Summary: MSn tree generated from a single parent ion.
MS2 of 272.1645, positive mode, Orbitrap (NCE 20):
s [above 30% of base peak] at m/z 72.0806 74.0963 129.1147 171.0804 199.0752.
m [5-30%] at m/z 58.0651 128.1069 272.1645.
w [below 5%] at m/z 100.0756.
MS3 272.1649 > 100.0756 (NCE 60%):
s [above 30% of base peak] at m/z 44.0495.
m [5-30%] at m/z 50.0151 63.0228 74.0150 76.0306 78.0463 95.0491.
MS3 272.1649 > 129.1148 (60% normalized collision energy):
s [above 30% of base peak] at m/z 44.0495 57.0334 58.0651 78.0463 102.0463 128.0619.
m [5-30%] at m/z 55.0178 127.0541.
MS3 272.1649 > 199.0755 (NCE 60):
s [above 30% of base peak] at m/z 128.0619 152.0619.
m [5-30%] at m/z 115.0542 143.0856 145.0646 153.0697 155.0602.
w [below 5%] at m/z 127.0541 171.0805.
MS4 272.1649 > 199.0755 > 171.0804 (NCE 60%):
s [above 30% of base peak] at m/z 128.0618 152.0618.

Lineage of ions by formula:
C17H22NO2+ -(C12H12O)-> C5H10NO+
C17H22NO2+ -(C10H7O)-> C7H15NO+
C17H22NO2+ -(C4H11N)-> C13H11O2+ -(CO)-> C12H11O+
Fragmented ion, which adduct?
[M+H]+
What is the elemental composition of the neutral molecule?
C17H21NO2
Class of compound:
Benzenoids / Naphthalenes
Tentative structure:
CCN(CC)C(=O)C(C)Oc1cccc2ccccc12
Can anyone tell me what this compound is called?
Napropamide
